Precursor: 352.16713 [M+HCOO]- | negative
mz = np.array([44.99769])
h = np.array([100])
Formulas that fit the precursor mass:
C19H21N3O (+1.5 ppm), C11H22F5N3O (+2.0 ppm), C16H22FN3O2 (-2.2 ppm), C9H19F2N9O (+2.8 ppm), C11H25N5O3S (+3.6 ppm); 9 CHNOPSFCl formulas within 5 ppm
Write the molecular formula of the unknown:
C16H22FN3O2
Structure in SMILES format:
CN1CCOC(CNC(=O)NC2CC2c2cccc(F)c2)C1
Instrument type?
Orbitrap ID-X
Collision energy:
NCE 15%
